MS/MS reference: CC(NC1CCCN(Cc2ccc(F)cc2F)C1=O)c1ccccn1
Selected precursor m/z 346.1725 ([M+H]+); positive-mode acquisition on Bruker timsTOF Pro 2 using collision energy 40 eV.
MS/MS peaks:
- over 30%: 106.0656 127.0360 196.0939
- 5 to 30%: 78.0348 241.1155
- up to 5%: 70.0661 113.0718 121.0766 122.0838 223.1045 239.0993 267.1312
